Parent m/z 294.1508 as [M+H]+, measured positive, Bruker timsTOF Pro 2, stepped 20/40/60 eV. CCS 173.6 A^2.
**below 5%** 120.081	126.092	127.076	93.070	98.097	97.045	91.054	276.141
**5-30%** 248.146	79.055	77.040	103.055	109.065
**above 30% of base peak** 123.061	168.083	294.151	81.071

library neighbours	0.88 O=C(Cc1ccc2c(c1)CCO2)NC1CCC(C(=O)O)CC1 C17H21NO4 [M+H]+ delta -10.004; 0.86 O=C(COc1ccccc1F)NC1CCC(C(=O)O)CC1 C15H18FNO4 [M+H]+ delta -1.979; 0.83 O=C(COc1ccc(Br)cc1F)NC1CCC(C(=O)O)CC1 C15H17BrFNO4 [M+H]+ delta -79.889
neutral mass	293.1427
candidate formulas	C13H21F2NO4 (-1.2 ppm), C16H20FNO3 (+2.7 ppm), C13H25Cl2N3 (+3.3 ppm), C12H19N7S (+4.3 ppm), C16H23NO2S (-4.9 ppm); 19 CHNOPSFCl formulas within 10 ppm
formula	C16H20FNO3
fragments	168.083 C9H11FNO+; 123.061 C8H8F+; 81.071 C6H9+
smiles	Cc1ccc(F)c(CC(=O)NC2CCC(C(=O)O)CC2)c1
name	4-[2-(2-fluoro-5-methylphenyl)acetamido]cyclohexane-1-carboxylic acid
